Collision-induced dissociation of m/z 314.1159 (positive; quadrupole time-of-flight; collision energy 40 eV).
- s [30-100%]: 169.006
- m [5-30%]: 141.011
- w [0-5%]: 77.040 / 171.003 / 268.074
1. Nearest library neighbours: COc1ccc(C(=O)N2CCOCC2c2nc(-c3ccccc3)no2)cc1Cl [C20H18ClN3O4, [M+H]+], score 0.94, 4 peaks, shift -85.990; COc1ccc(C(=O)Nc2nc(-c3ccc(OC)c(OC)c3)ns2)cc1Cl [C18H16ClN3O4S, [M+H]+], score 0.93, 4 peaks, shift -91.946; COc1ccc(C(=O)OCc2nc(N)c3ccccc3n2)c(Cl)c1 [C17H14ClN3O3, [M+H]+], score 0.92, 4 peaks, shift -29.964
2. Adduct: [M+H]+
3. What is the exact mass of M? 313.1081
4. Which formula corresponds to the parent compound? C15H20ClNO4
5. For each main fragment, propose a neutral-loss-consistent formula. 169.006 C8H6ClO2+; 141.011 C7H6ClO+
6. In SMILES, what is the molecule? CCOCC1CN(Cc2cc(C(=O)O)ccc2Cl)CCO1
